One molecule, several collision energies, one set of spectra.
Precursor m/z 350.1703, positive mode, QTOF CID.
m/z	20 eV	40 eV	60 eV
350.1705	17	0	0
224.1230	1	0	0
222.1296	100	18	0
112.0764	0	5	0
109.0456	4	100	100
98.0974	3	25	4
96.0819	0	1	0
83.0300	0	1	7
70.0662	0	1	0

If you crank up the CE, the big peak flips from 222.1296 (C13H17FNO+) to 109.0456 (C7H6F+).
PRECURSOR_TYPE:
[M+H]+
What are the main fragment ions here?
222.1296 C13H17FNO+; 109.0456 C7H6F+; 98.0974 C6H12N+
Based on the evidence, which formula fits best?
C18H24FN3OS
Structure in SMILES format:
CC(C)c1nnc(CN2CCC(OCc3ccccc3F)CC2)s1
